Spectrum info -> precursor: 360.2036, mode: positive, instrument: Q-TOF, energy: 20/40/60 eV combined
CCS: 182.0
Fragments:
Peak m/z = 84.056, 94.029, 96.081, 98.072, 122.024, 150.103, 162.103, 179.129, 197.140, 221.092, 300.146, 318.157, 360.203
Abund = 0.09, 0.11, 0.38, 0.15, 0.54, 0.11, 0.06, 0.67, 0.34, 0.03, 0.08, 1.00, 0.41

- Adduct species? [M+H]+
- what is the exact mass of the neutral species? 359.1957
- Propose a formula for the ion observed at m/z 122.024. C6H4NO2+
- Precursor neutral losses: C3H6 (propene) to 318.157
- What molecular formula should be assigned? C18H25N5O3
- Give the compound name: 3-[(4-methyl-4H-1,2,4-triazol-3-yl)methyl]-1-[2-(propan-2-yloxy)pyridine-3-carbonyl]piperidin-3-ol
- Annotation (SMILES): CC(C)Oc1ncccc1C(=O)N1CCCC(O)(Cc2nncn2C)C1
